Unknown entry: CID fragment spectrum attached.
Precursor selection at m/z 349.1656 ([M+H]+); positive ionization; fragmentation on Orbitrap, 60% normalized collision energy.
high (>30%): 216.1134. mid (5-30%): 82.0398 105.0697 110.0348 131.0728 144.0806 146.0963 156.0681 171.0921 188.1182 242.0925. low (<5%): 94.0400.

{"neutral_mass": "348.1586", "precursor_ion": "C20H21N4O2+", "fragments": "242.0925 C13H12N3O2+; 216.1134 C12H14N3O+; 105.0697 C8H9+", "formula": "C20H20N4O2", "rdbe": "13", "groups": "urea; benzene ring", "smiles": "Cc1cccc(NC(=O)Nc2nccn(-c3cc(C)cc(C)c3)c2=O)c1"}
